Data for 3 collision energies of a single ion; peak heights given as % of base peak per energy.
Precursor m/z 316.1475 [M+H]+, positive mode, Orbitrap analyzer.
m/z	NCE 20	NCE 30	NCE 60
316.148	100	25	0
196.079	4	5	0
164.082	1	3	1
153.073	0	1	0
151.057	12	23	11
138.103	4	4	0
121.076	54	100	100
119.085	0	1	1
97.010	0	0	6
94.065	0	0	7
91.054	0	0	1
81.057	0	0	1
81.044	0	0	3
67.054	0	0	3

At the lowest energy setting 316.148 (C17H22N3OS+) is the base peak; at the highest, 121.076 (C7H9N2+) is.
FORMULA	C17H21N3OS
SMILES	O=C(NC1CCn2nccc2C1)C1(c2cccs2)CCCC1
